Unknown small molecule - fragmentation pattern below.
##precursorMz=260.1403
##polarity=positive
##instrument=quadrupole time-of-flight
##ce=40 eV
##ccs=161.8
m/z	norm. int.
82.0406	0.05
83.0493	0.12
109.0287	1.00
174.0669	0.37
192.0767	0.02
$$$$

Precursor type [M+H]+; M(neutral) = 260.1403 - 1.0073 = 259.1330 Da.
13 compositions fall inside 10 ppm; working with C14H17N3O2 (+3.7 ppm; RDBE 8).
Fragments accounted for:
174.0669 C9H8N3O+, loss of C5H10O
109.0287 C6H5O2+, loss of C8H13N3
83.0493 C5H7O+, loss of C9H11N3O
82.0406 C3H4N3+, loss of C11H14O2
The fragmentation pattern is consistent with Cc1occc1C(=O)Nc1ccnn1C1CCCC1, formula C14H17N3O2.
